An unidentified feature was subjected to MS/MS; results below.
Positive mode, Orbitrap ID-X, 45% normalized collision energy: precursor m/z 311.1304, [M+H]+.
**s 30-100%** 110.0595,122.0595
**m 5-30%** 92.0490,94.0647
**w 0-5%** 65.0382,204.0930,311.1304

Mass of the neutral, [M+H]+ basis: 311.1304 - 1.0073 = 310.1231 Da
19 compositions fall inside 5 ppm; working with C17H15FN4O (+0.4 ppm; RDBE 12).
Diagnostic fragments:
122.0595 C7H8NO+, loss of C10H8FN3
110.0595 C6H8NO+, loss of C11H8FN3
94.0647 C6H8N+, loss of C11H8FN3O
92.0490 C6H6N+, loss of C11H10FN3O
Fragment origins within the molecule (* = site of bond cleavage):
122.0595 *Cc1cccnc1OC
110.0595 *c1cccnc1OC
94.0647 *Cc1cccnc1*
92.0490 *Cc1cccnc1*
Everything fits 5-Fluoro-N-[(2-methoxypyridin-3-yl)methyl]-6-phenylpyrimidin-4-amine, C17H15FN4O, SMILES COc1ncccc1CNc1ncnc(-c2ccccc2)c1F.
